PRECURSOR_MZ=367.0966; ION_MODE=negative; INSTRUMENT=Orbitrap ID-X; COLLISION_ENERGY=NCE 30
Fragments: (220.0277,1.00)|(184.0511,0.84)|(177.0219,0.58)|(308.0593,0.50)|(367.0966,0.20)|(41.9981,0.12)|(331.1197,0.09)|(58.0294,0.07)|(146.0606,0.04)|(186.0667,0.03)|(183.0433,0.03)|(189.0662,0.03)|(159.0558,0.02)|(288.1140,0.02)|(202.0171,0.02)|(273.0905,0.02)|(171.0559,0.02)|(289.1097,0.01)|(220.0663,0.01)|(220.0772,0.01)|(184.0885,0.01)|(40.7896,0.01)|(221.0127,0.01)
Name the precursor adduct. [M-H]-. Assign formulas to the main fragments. 308.0593 C17H11ClN3O-, 220.0277 C10H7ClN3O-, 184.0511 C10H6N3O-, 177.0219 C9H6ClN2-, 41.9981 CNO-. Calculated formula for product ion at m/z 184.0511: C10H6N3O-. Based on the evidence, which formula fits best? C19H17ClN4O2. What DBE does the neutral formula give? 13. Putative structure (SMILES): NC(=O)CC(NC(=O)c1cn[nH]c1-c1ccccc1Cl)c1ccccc1.
